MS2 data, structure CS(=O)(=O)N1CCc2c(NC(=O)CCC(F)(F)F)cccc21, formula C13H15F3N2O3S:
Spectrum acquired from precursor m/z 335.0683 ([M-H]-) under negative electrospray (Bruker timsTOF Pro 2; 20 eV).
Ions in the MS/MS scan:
76.971	3
78.986	5
215.062	5
216.070	3
217.078	4
236.076	8
247.055	8
256.083	9
275.049	75
295.056	98
315.062	100
335.069	54
Ion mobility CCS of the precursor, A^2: 171.6
